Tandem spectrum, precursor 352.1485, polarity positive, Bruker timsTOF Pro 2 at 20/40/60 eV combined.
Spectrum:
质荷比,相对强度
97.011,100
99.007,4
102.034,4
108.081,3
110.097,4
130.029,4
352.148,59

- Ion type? [M+H]+
- Formulas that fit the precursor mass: C20H21N3OS (+2.0 ppm), C10H19F2N9OS (+3.1 ppm), C13H25ClF3NO4 (-3.4 ppm), C17H19F2N3O3 (+5.1 ppm), C13H18FN9S (+6.4 ppm); 63 CHNOPSFCl formulas within 10 ppm
- Top-ranked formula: C20H21N3OS
- What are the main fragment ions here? 130.029 C8H4NO+; 110.097 C7H12N+; 102.034 C7H4N+; 97.011 C5H5S+
- Write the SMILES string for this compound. N#Cc1ccc(C(=O)N(Cc2ccsc2)C2CC23CCNCC3)cc1
